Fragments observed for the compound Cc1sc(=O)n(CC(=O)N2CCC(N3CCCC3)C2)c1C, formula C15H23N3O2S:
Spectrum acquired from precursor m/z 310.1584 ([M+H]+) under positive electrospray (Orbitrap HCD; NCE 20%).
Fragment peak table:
310.1582 / 100 "C15H24N3O2S+"
170.0269 / 20 "C7H8NO2S+"
141.1385 / 20 "C8H17N2+"
142.0321 / 6 "C6H8NOS+"
